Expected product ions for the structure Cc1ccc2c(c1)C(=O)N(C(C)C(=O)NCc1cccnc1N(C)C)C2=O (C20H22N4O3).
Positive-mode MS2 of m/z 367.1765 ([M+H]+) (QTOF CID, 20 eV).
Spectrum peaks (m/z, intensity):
123.0919 (59) 135.0920 (100) 188.0708 (11) 216.0659 (4) 367.1771 (53)
